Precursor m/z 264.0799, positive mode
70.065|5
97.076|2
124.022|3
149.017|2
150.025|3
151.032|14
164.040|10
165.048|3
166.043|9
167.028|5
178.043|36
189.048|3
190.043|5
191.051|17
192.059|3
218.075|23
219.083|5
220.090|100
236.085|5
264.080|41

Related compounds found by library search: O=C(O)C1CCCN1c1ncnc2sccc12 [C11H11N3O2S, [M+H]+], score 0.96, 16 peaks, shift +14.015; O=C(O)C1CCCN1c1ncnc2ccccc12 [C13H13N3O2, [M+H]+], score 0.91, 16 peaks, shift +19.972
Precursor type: [M+H]+
exact_mass_neutral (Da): 263.0728
What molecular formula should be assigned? C12H13N3O2S
List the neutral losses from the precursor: CO2 (carbon dioxide) to 220.090; CH2O2 (formic acid (or H2O + CO)) to 218.075
Molecule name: 1-{6-methylthieno[2,3-d]pyrimidin-4-yl}pyrrolidine-2-carboxylic acid
Canonical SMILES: c1(C)cc2c(N3CCCC3C(=O)O)ncnc2s1
Instrument: Orbitrap ID-X
Collision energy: NCE 45
